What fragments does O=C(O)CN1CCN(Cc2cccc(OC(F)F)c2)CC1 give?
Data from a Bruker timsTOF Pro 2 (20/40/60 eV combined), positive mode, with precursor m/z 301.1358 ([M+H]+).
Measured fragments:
301.1364 100 C14H19F2N2O3+
255.1302 6 C13H17F2N2O+
157.0470 86 C8H7F2O+
143.0820 7 C6H11N2O2+
109.0457 38
107.0501 25
99.0923 4 C5H11N2+
84.0686 13 C4H8N2+
83.0608 3 C4H7N2+
83.0295 12
79.0545 3 C6H7+
77.0389 7 C6H5+
Collision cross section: 165.9
